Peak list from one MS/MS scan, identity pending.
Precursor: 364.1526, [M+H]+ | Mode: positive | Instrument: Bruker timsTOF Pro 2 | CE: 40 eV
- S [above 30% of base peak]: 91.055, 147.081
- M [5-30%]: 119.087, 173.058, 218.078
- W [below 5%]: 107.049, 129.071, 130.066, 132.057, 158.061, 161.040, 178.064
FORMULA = C20H20F3NO2
GROUPS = amide, benzene ring, trifluoromethyl
SMILES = CC1COc2ccccc2C1NC(=O)Cc1cccc(CC(F)(F)F)c1
NAME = N-(3-methyl-3,4-dihydro-2H-1-benzopyran-4-yl)-2-[3-(2,2,2-trifluoroethyl)phenyl]acetamide
